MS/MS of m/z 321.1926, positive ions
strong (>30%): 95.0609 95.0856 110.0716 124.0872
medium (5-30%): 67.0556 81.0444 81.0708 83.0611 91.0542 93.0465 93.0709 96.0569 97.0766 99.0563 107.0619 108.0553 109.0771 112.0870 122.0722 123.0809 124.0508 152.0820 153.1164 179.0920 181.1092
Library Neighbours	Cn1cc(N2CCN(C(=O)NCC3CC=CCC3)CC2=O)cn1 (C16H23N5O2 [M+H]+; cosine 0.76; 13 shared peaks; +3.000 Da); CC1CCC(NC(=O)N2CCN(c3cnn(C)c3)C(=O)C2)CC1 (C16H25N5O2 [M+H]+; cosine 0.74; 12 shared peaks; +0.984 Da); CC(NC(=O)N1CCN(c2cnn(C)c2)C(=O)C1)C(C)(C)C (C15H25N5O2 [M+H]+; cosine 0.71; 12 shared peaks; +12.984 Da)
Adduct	[M+H]+
Formula	C16H24N4O3
Fragments	124.0872 C6H10N3+; 110.0716 C5H8N3+; 95.0856 C7H11+; 95.0609 C5H7N2+; 83.0611 C4H7N2+
Groups	amide, lactam, alcohol, piperazine, pyrazole
Smiles	Cn1cc(N2CCN(C(=O)C(O)C3CCCCC3)CC2=O)cn1
Instrument	Bruker timsTOF Pro 2
Collision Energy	60 eV
Ccs	187.3
